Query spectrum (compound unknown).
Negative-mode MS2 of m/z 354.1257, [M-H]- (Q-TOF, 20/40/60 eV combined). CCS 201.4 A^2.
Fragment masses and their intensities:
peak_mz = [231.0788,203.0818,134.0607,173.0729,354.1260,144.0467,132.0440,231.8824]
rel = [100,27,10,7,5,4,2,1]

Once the [M-H]- adduct is accounted for, M = 354.1257 + 1.0073 = 355.1330 Da.
Elemental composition C19H18FN3O3 (-0.7 ppm, RDBE 12), picked from 73 formulas within 10 ppm.
How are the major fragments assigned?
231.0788 C12H11N2O3-, loss of C7H6FN
203.0818 C11H11N2O2-, loss of C8H6FNO
134.0607 C8H8NO-, loss of C11H9FN2O2
Assigned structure O=C(Nc1cnc2c(c1)COCC2)C1CC(=O)N(c2ccccc2F)C1; molecular formula C19H18FN3O3.
